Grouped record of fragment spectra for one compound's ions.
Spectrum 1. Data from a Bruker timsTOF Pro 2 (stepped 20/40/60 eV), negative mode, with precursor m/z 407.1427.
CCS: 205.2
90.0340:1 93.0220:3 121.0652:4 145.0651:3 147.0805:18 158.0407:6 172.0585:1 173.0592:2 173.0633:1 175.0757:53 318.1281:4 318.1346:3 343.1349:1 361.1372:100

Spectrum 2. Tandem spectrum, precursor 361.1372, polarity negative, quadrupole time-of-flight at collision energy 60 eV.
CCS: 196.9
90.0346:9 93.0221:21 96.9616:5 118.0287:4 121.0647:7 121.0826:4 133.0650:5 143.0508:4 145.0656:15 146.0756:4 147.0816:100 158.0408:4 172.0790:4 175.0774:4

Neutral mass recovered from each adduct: 362.1445 from 407.1427 as [M+HCOO]-, 362.1445 from 361.1372 as [M-H]-.
1. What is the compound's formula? C19H20F2N2O3
2. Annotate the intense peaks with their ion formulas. from the [M+HCOO]- precursor, 361.1372 C19H19F2N2O3-; 175.0757 C11H11O2-; 147.0805 C10H11O-; 145.0651 C10H9O-; 121.0652 C8H9O-
3. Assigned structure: C(=O)(NCc1ccnc(OCC(F)F)c1)C1Cc2cc(C)c(C)cc2O1
